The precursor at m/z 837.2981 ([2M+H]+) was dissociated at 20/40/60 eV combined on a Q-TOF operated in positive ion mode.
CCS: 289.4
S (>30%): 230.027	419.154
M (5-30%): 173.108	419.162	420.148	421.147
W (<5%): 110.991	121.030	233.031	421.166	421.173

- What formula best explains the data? C23H22N4O2S
- Tentative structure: CC(C)C(NC(=O)c1ccc(NC(=O)c2cccs2)cc1)c1nc2ccccc2[nH]1
